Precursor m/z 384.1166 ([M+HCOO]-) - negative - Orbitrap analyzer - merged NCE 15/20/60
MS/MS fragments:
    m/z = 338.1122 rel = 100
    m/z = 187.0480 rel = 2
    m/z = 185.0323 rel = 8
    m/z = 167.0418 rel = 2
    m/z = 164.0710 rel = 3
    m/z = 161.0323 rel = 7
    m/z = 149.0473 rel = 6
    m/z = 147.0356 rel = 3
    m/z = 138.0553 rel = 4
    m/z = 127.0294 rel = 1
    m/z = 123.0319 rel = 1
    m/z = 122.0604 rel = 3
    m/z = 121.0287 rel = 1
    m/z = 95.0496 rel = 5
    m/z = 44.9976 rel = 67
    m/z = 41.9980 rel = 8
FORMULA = C16H16F3N3O2
FRAGMENTS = 185.0323 C8H4F3N2-, 161.0323 C6H4F3N2-, 149.0473 C8H7NO2-, 147.0356 C8H4FN2-, 138.0553 C7H8NO2-, 95.0496 C6H7O-, 41.9980 CNO-
SMILES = Cc1cc(C(=O)NC2CN(c3cc(C(F)(F)F)ccn3)C2)c(C)o1
